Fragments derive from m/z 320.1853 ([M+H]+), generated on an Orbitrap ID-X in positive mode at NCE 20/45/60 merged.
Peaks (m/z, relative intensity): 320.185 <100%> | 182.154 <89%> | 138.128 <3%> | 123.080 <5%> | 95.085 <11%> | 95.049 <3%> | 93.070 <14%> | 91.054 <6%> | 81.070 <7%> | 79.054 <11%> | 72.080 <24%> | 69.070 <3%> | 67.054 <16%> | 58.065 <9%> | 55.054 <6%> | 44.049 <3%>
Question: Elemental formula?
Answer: C18H25NO4
Question: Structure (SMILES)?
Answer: O=C(O)c1ccccc1OCCN1CCCC2(CCOCC2)C1
